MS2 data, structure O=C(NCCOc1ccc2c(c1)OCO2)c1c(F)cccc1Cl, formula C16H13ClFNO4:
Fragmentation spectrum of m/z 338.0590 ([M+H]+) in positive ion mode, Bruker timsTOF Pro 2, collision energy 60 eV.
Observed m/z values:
strong (>30%): 156.986 128.991
medium (5-30%): 108.985
CCS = 173.6
